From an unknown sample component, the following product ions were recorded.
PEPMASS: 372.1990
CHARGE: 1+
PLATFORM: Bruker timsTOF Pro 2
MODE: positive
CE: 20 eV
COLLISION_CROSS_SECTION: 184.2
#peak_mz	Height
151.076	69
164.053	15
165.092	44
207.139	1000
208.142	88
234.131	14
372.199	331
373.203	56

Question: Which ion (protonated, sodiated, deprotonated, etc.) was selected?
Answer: [M+H]+
Question: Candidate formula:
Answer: C19H27F2NO4
Question: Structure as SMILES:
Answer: CCC(CC)(C(=O)N1CCC(OC(F)F)C1)c1ccc(OC)c(OC)c1
